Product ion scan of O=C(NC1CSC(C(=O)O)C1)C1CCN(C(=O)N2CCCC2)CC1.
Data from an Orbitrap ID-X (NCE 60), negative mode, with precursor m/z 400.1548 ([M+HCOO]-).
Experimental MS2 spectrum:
strong (>30%): 58.9955 41.9981
medium (5-30%): 110.0608 74.0066
